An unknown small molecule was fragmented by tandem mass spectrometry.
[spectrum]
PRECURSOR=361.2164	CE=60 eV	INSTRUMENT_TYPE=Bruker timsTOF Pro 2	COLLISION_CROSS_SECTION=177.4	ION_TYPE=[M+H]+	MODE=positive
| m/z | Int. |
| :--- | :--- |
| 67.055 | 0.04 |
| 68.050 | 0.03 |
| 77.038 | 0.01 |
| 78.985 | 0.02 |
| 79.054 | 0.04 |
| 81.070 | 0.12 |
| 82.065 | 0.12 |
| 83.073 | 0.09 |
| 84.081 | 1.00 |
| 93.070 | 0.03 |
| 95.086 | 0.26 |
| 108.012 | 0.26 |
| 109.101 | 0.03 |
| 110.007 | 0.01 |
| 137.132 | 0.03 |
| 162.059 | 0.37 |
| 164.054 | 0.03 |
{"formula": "C17H32N2O4S", "name": "N-[1-(hydroxymethyl)-3,3,5-trimethylcyclohexyl]-1-methanesulfonylpiperidine-4-carboxamide", "smiles": "CC1CC(C)(C)CC(CO)(NC(=O)C2CCN(S(C)(=O)=O)CC2)C1"}
